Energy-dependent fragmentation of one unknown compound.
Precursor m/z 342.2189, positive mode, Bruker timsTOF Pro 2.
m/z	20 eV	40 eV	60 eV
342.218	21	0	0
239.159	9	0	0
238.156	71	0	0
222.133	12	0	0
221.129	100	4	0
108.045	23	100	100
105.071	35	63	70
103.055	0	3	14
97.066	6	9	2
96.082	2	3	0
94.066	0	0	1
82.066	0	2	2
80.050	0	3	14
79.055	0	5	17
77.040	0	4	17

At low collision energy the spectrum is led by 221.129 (C12H17N2O2+); at high energy, 108.045 (C6H6NO+) takes over.
PRECURSOR_TYPE: [M+H]+. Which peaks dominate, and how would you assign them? 238.156 C12H20N3O2+, 221.129 C12H17N2O2+, 108.045 C6H6NO+, 105.071 C8H9+, 103.055 C8H7+, 80.050 C5H6N+, 79.055 C6H7+, 77.040 C6H5+. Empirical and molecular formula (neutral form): C20H27N3O2. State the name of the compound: 1-methyl-N-({4-[(1-phenylethyl)amino]oxan-4-yl}methyl)-1H-pyrrole-2-carboxamide. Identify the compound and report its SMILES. CC(NC1(CNC(=O)c2cccn2C)CCOCC1)c1ccccc1.
